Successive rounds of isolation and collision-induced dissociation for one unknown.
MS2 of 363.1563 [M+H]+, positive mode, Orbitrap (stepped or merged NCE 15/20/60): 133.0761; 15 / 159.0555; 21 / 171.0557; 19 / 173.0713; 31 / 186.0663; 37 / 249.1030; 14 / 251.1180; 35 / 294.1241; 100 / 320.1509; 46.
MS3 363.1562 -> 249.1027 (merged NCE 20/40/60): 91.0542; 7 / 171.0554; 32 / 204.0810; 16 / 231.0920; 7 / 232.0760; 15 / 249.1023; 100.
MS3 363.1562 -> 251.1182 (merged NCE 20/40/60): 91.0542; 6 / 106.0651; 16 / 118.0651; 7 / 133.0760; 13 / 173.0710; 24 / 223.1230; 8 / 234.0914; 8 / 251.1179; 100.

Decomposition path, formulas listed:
C19H19N6O2+ -(C3H6N4O)-> C16H13N2O+
C19H19N6O2+ -(C3H4N4O)-> C16H15N2O+
1. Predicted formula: C19H18N6O2
2. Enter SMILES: NC(=O)N1CCc2cc(NC(=O)c3ccccc3Cn3cncn3)ccc21
